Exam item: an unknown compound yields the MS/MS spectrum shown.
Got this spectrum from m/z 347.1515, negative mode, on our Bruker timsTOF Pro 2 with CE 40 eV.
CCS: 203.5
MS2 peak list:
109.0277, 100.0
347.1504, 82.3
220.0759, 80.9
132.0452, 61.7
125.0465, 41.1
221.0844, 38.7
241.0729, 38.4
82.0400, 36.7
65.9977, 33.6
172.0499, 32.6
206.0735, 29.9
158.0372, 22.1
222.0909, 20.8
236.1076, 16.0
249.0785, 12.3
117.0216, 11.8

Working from [M-H]-: M = 347.1515 + 1.0073 = 348.1588 Da.
My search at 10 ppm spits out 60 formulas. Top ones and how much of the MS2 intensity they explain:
C20H20N4O2 +0.4 ppm, 100%
C10H18F2N10O2 +1.6 ppm, 100%
C10H21FN10OS -4.8 ppm, 100%
Equal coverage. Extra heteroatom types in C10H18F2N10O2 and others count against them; C20H20N4O2 stands (+0.4 ppm, RDBE 13).
Breaking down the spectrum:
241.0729 C12H9N4O2-, loss of C8H10
236.1076 C16H14NO-, loss of C4H5N3O
222.0909 C15H12NO-, loss of C5H7N3O
221.0844 C13H9N4-, loss of C7H10O2
220.0759 C15H10NO-, loss of C5H9N3O
132.0452 C8H6NO-, loss of C12H13N3O
125.0465 C4H5N4O-, loss of C16H14O
117.0216 C5HN4-, loss of C15H18O2
82.0400 C3H4N3-, loss of C17H15NO2
Product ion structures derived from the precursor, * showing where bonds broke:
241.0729 *c1ccc(OC)cc1CN(*)C(=O)c1n[nH]nc1C
236.1076 *N1Cc2cc(OC)ccc2CC1c1ccccc1
222.0909 *Oc1ccc2c(c1)CN(*)C(c1ccccc1)C2
220.0759 *Oc1ccc2c(c1)CN(*)C(c1ccccc1)C2
Conclusion: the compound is COc1ccc2c(c1)CN(C(=O)c1n[nH]nc1C)C(c1ccccc1)C2, formula C20H20N4O2.
